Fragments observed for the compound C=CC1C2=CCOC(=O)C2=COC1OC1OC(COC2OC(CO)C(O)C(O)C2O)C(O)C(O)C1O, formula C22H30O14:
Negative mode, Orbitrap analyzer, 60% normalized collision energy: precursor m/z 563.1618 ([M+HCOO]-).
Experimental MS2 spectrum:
59.0133[1000]
71.0133[641]
89.0238[594]
101.0238[559]
113.0238[254]
119.0344[153]
73.0289[139]
149.0600[103]
93.0340[91]
85.0289[82]
161.0447[60]
131.0342[47]
95.0132[45]
87.0082[34]
83.0133[27]
221.0659[26]
